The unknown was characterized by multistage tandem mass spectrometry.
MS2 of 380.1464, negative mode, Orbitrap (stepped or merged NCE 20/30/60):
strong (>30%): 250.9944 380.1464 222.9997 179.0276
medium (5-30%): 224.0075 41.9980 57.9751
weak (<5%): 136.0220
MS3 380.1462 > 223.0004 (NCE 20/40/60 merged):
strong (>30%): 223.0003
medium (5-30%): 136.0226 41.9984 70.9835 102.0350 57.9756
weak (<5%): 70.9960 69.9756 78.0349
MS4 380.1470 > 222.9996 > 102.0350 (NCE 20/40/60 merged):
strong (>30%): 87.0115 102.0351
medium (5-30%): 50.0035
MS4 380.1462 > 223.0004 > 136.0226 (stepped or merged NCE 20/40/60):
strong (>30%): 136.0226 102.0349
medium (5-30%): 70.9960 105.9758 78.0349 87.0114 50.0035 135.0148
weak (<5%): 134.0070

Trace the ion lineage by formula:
C18H26N3O2S2- -(C9H19NO)-> C9H7N2OS2-
adduct	[M-H]-
formula	C18H27N3O2S2
smiles	CCCCN(CCCC)C(=O)CSc1nc2sc(C)c(C)c2c(=O)[nH]1
